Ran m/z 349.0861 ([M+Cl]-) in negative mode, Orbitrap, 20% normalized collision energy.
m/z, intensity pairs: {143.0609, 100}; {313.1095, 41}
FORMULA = C19H14N4O
CLASS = Organoheterocyclic compounds / Quinolines and derivatives
SMILES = O=C(Nc1ccc2ncccc2c1)Nc1ccc2ncccc2c1
NAME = 1,3-Di-6-quinolylurea
